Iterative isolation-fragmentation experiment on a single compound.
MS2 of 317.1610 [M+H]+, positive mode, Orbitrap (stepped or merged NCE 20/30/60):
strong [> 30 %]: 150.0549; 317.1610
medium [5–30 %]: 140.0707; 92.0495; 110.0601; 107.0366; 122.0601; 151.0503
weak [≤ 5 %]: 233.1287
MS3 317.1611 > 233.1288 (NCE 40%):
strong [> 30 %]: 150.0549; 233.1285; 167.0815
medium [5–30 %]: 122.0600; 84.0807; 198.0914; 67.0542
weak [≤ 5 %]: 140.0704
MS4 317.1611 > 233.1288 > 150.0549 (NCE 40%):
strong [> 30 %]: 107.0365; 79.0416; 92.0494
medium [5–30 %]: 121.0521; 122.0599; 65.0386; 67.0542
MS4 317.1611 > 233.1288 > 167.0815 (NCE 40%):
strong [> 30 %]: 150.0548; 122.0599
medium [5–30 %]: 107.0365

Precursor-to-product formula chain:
C16H21N4O3+ -(C3H4N2O)-> C13H17N2O2+ -(C5H9N)-> C8H8NO2+
C16H21N4O3+ -(C3H4N2O)-> C13H17N2O2+ -(C5H6)-> C8H11N2O2+
{"formula": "C16H20N4O3", "smiles": "COc1cncc(C(=O)NC2CCCC2Oc2cn[nH]c2)c1C"}
